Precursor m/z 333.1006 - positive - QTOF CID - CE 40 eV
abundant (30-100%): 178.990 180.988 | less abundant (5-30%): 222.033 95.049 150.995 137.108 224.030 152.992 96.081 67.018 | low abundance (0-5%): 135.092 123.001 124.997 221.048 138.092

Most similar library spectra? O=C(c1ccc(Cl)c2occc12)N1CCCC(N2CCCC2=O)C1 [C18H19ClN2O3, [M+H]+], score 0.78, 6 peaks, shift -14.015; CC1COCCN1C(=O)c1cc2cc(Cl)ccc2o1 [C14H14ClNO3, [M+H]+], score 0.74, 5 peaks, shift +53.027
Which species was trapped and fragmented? [M+H]+
Which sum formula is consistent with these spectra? C17H17ClN2O3
What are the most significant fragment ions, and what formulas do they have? 222.033 C11H9ClNO2+, 178.990 C9H4ClO2+, 150.995 C8H4ClO+, 137.108 C8H13N2+, 95.049 C6H7O+
Which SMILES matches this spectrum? O=C1CC2(CCC2)N(C(=O)c2ccc(Cl)c3occc23)CCN1
